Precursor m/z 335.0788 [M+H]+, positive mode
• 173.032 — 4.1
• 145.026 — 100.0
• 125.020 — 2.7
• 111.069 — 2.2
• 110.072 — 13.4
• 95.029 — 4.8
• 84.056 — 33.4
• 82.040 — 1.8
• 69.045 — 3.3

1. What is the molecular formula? C12H13F3N4O2S
2. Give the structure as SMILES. CC(NS(=O)(=O)c1ccc(C(F)(F)F)cc1)c1nncn1C
3. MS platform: Bruker timsTOF Pro 2
4. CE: 60 eV
5. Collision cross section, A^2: 172.6
